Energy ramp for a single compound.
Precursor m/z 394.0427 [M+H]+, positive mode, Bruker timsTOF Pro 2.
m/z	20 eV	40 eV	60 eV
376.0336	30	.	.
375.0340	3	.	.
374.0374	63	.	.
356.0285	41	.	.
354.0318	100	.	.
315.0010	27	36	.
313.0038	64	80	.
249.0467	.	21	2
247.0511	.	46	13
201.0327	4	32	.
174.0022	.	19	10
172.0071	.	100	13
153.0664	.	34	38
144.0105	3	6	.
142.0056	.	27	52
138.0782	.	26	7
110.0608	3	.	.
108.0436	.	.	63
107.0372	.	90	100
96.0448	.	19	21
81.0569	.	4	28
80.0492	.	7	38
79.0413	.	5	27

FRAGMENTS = 374.0374 C14H14ClFN3O4S+; 354.0318 C14H13ClN3O4S+; 313.0038 C12H10ClN2O4S+; 201.0327 C7H9N2O3S+; 142.0056 C6H5ClNO+; 108.0436 C6H6NO+; 81.0569 C5H7N+; 80.0492 C5H6N+
FORMULA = C14H14ClF2N3O4S
SMILES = Clc1cc(NS(=O)(=O)c2cc(C(=O)NC)n(C)c2)ccc1OC(F)F
NAME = 4-{[3-chloro-4-(difluoromethoxy)phenyl]sulfamoyl}-N,1-dimethyl-1H-pyrrole-2-carboxamide
